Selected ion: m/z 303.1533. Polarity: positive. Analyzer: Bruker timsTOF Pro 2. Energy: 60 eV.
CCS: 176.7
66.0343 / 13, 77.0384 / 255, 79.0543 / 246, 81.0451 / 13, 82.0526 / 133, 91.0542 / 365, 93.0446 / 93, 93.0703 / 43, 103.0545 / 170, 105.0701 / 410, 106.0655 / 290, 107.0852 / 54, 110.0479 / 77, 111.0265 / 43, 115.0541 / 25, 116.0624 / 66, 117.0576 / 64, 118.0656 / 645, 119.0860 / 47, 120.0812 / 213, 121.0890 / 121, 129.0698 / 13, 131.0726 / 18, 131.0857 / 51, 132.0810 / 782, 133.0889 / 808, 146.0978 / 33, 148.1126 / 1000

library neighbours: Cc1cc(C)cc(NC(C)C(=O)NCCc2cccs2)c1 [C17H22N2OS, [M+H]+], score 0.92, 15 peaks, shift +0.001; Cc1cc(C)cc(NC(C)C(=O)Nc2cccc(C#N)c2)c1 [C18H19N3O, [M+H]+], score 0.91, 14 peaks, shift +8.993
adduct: [M+H]+
candidate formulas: C17H22N2OS (+2.4 ppm), C15H24FO3P (+4.3 ppm), C10H19FN8S (+7.6 ppm), C18H23O2P (+8.1 ppm), C8H21F2N6O2P (+9.5 ppm); 34 CHNOPSFCl formulas within 10 ppm
formula: C17H22N2OS
diagnostic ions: 77.0384 = phenyl
groups: amide, aniline nitrogen, benzene ring, thiophene
smiles: c1ccsc1CCNC(=O)C(C)Nc1ccc(C)c(C)c1
